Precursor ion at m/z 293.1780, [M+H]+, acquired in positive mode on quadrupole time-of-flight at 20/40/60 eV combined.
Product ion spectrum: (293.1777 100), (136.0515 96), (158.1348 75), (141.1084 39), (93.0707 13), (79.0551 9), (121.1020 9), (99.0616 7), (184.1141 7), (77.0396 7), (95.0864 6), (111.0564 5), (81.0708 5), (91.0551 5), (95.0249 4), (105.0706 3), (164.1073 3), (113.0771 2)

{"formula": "C15H21FN4O", "name": "3-(2-fluoroethyl)-N-(2-methylpyrimidin-4-yl)-8-azabicyclo[3.2.1]octane-8-carboxamide", "smiles": "C(=O)(Nc1ccnc(C)n1)N1C2CCC1CC(CCF)C2"}
